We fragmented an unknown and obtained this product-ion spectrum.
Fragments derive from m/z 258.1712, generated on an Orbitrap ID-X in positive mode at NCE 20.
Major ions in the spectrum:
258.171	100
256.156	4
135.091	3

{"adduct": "[M+H]+", "formula": "C14H19N5", "smiles": "Cc1cnc(C)c(N2CCC(c3ncc[nH]3)CC2)n1"}
